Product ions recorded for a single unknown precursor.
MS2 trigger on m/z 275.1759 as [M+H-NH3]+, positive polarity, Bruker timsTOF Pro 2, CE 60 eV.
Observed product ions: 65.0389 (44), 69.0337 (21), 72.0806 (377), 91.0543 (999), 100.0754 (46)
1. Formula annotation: C16H25N3O2
2. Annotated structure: CC(CCc1ccccc1)NC(=O)NCC(C)(C)C(N)=O
3. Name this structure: 2,2-dimethyl-3-{[(4-phenylbutan-2-yl)carbamoyl]amino}propanamide
